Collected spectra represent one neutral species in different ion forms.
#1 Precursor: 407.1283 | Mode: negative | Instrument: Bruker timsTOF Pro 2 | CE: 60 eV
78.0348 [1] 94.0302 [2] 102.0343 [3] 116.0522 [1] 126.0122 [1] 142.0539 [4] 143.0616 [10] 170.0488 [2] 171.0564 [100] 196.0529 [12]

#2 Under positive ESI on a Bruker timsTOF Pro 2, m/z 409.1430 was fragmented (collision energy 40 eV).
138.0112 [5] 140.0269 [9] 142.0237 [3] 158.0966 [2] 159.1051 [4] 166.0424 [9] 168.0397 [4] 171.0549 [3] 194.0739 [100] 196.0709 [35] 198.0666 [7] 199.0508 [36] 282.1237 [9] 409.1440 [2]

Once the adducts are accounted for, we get 408.1356 from 407.1283 as [M-H]-; 408.1357 from 409.1430 as [M+H]+.
Q: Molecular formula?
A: C22H21ClN4O2
Q: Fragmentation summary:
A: from the [M+H]+ precursor, 282.1237 C16H16N3O2+; 199.0508 C11H7N2O2+; 194.0739 C11H13ClN+; 166.0424 C9H9ClN+; 140.0269 C7H7ClN+
Q: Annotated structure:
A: O=C(NC1CCCN(c2ccccc2Cl)C1)c1ccc(-c2ccncc2)[nH]c1=O
